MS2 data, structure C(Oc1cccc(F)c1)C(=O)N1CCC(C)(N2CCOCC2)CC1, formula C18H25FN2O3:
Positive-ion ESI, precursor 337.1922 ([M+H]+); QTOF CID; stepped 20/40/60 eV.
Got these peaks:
337.1924 : 41 C18H26FN2O3+
250.1243 : 75 C14H17FNO2+
125.0400 : 17 C7H6FO+
100.0759 : 19 C5H10NO+
95.0292 : 11 C6H4F+
88.0757 : 100 C4H10NO+
82.0652 : 19 C5H8N+
81.0699 : 17 C6H9+
